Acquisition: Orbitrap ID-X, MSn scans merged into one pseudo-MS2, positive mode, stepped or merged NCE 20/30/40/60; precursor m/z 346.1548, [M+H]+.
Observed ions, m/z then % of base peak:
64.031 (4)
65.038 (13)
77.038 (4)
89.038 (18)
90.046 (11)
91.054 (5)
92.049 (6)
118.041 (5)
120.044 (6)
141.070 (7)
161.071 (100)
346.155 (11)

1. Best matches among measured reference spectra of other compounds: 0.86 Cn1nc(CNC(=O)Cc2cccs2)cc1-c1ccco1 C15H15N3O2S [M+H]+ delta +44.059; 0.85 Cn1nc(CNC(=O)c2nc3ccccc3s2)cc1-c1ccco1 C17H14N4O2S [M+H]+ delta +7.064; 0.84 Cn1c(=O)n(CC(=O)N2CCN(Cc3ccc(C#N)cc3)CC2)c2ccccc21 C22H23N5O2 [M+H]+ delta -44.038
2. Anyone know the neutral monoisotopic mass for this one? 345.1477
3. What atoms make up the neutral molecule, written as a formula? C21H19N3O2
4. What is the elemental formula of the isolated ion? C21H20N3O2+
5. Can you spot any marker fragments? 91.054 = benzyl/tropylium; 77.038 = phenyl
6. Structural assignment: Cn1nc(CNC(=O)Cc2cccc3ccccc23)cc1-c1ccco1
